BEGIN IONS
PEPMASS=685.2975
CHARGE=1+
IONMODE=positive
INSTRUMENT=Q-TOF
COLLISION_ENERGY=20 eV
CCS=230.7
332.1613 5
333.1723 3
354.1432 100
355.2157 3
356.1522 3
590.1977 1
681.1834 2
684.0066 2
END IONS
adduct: [2M+Na]+
formula: C17H21N3O4
